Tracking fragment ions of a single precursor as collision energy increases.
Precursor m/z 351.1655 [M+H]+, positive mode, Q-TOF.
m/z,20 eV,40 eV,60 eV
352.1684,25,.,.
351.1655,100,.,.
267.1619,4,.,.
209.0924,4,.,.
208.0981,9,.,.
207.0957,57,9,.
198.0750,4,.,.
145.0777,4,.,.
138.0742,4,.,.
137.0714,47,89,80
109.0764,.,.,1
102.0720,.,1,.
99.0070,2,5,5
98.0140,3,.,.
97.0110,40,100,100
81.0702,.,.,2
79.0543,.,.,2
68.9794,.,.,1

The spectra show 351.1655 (C17H24FN4OS+) as the strongest signal at low energy, with 97.0110 (C5H5S+) taking its place at high energy.
Question: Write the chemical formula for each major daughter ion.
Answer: 137.0714 C7H9N2O+; 97.0110 C5H5S+
Question: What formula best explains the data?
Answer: C17H23FN4OS
Question: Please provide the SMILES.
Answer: Cc1nn(C)c(C)c1C(=O)NCC1CC(F)CN1Cc1cccs1
